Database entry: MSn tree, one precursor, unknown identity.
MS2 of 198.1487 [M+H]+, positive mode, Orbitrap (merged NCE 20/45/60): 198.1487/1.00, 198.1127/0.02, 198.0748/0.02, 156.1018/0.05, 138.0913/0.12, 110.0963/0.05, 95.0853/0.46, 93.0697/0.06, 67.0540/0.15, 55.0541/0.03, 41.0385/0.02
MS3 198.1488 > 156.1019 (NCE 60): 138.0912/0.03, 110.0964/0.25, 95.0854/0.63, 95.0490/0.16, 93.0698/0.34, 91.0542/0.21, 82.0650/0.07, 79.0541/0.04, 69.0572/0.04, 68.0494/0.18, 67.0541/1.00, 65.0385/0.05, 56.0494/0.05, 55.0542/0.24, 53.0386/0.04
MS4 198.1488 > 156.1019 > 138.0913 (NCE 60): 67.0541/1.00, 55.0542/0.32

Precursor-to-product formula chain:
C11H20NO2+ -(C3H6)-> C8H14NO2+ -(H2O)-> C8H12NO+
Question: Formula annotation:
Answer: C11H19NO2
Question: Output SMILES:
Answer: CC(C)N1C2CCC1CC(C(=O)O)C2
